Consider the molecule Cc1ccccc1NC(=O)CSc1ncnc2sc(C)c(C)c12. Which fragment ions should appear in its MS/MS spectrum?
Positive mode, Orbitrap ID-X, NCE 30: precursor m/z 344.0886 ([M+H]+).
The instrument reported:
**MAJOR, above 30% of base peak** 237.0151
**MODERATE, 5-30%** 209.0202 211.0360 344.0878
